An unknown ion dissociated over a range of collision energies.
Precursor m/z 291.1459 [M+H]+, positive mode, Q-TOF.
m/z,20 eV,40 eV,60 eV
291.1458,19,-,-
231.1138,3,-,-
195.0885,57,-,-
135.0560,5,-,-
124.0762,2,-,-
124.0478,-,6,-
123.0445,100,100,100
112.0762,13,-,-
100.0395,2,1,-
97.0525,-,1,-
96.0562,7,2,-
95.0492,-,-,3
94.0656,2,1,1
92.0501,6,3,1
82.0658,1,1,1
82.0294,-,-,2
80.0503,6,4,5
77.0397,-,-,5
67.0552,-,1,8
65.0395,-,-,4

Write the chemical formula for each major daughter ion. 195.0885 C8H11N4O2+; 123.0445 C7H7O2+; 112.0762 C6H10NO+. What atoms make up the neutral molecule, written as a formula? C14H18N4O3. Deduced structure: COC1CN(C(=O)c2oc(C)cc2C)CC1c1c[nH]nn1.
